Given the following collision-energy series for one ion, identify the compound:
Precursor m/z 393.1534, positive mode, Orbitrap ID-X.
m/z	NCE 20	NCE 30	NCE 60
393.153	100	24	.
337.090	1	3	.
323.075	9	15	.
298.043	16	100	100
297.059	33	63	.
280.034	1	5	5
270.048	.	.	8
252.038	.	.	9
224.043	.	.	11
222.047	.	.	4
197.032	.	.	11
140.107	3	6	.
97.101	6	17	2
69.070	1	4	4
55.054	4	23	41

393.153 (C19H20F3N4O2+) is most intense at low collision energy but is overtaken by 298.043 (C15H6F2N3O2+) at high collision energy.
{"adduct": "[M+H]+", "fragments": "323.075 C14H10F3N4O2+; 298.043 C15H6F2N3O2+; 297.059 C12H8F3N4O2+; 224.043 C10H5F3N3+; 97.101 C7H13+; 55.054 C4H7+", "formula": "C19H19F3N4O2", "smiles": "CC1CCCC(C)N1C(=O)c1cc2nc(-c3ccco3)cc(C(F)(F)F)n2n1"}
